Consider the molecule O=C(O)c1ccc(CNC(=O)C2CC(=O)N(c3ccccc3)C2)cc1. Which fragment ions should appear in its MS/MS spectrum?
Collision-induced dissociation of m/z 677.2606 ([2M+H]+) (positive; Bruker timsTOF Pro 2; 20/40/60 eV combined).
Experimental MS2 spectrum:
mz[106.065]=40,
mz[135.045]=5,
mz[222.091]=4,
mz[321.123]=73,
mz[339.134]=100
CCS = 245.1
